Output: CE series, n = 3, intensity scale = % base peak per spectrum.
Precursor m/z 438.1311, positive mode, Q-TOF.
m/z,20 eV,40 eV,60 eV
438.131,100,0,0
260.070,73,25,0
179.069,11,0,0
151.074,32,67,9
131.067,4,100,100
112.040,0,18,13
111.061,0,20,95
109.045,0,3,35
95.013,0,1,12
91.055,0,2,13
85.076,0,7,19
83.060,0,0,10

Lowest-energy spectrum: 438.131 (C17H23F3N3O5S+) on top. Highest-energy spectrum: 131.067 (C7H9F2+) on top.
Adduct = [M+H]+
Fragments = 260.070 C9H14N3O4S+; 179.069 C8H10F3O+; 151.074 C7H10F3+; 131.067 C7H9F2+; 111.061 C7H8F+; 109.045 C7H6F+; 95.013 C5H3O2+; 91.055 C7H7+
Formula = C17H22F3N3O5S
Smiles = NC(=O)c1ccc(S(=O)(=O)N2CCN(C(=O)C3CCCC(C(F)(F)F)C3)CC2)o1
